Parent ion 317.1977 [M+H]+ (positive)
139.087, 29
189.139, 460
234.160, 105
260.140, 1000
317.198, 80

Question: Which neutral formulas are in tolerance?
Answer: C9H26ClFN8O (+0.7 ppm), C17H24N4O2 (+1.6 ppm), C15H29N2O3P (-3.7 ppm), C12H22F2N8 (-9.9 ppm); 18 CHNOPSFCl formulas within 10 ppm
Question: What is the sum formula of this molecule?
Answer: C17H24N4O2
Question: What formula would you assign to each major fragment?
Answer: 260.140 C14H18N3O2+; 234.160 C13H20N3O+; 189.139 C12H17N2+
Question: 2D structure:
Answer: C1(Nc2ccccc2)CCN(C(C)C(=O)NC(=O)NC2CC2)C1
Question: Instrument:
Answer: Bruker timsTOF Pro 2
Question: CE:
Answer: 20 eV
Question: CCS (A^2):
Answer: 178.7
